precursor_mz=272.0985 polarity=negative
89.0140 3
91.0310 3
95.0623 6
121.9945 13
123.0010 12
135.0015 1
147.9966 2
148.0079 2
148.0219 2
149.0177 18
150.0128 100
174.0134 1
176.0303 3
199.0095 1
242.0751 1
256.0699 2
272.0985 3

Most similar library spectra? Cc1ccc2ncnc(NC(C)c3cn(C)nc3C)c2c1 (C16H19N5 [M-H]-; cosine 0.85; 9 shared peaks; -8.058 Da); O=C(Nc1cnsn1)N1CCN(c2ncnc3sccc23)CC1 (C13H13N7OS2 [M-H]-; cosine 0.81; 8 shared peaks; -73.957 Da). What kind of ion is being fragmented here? [M-H]-. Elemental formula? C13H15N5S. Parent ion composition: C13H14N5S-. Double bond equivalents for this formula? 9. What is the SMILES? Cc1c(C(C)Nc2ncnc3sccc23)cnn1C. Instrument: Bruker timsTOF Pro 2. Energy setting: 40 eV. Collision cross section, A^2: 167.3.
